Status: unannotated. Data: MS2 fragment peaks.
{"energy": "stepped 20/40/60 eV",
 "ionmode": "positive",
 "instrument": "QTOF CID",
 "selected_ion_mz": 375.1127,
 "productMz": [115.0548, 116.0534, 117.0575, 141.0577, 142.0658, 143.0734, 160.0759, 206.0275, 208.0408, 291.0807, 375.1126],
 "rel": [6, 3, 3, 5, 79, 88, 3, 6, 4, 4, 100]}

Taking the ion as [M+H]+, the neutral mass is 375.1127 - 1.0073 = 374.1054 Da.
136 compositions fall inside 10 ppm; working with C17H18N4O4S (+1.5 ppm; RDBE 11).
MS2 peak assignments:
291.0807 C14H15N2O3S+, loss of C3H4N2O
206.0275 C10H8NO2S+, loss of C7H11N3O2
143.0734 C10H9N+, loss of C7H10N3O4S
142.0658 C10H8N+, loss of C7H11N3O4S
Substructure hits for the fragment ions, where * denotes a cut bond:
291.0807 *C1CC(O)CN1S(=O)(=O)c1ccc(C)c2ncccc12
206.0275 *S(=O)(=O)c1ccc(C)c2ncccc12
143.0734 *c1ccc(C)c2ncccc12
142.0658 *c1ccc(C)c2ncccc12
Structure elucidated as n1c(C)noc1C1CC(O)CN1S(=O)(=O)c1ccc(C)c2ncccc12; its formula is C17H18N4O4S.
